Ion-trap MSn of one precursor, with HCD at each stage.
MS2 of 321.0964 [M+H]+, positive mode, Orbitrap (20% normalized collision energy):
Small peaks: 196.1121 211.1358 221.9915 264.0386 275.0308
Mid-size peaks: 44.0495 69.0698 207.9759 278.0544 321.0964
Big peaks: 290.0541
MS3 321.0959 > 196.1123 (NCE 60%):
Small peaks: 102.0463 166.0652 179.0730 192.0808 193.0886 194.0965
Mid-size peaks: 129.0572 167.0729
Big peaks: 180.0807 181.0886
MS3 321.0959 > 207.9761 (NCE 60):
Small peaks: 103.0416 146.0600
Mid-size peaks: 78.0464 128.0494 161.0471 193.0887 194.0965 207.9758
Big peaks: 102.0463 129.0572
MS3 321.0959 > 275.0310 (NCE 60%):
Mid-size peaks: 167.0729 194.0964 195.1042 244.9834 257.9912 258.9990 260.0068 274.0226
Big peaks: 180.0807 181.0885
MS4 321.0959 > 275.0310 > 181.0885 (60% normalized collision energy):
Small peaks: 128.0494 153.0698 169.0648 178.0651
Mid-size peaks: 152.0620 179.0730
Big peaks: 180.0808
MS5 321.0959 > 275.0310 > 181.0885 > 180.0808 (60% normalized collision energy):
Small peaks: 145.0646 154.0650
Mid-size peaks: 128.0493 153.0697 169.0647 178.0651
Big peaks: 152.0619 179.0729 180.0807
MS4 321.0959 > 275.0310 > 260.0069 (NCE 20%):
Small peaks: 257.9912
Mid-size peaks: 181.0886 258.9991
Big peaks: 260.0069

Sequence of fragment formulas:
C16H22BrN2+ -(C2H8BrN)-> C14H14N+
C16H22BrN2+ -(C7H15N)-> C9H7BrN+
C16H22BrN2+ -(C2H8N)-> C14H14BrN+ -(CH3Br)-> C13H11N+ -(H)-> C13H10N+
C16H22BrN2+ -(C2H8N)-> C14H14BrN+ -(CH3)-> C13H11BrN+
- What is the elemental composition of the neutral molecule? C16H21BrN2
- Biosynthetic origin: Alkaloids > Tryptophan alkaloids
- Candidate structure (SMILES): C=CC(C)(C)c1[nH]c2cc(Br)ccc2c1CCNC
- Molecule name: desformylflustrabromine
- Which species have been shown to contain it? Flustra foliacea
